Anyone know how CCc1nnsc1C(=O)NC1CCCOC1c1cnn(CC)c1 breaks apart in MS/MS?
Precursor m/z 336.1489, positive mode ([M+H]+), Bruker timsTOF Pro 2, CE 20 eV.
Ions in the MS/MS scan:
{109.0769=20% | 167.0533=10% | 179.1187=100% | 184.0800=7% | 222.1243=9% | 247.1688=7% | 290.1329=28% | 308.1432=43%}
CCS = 181.5
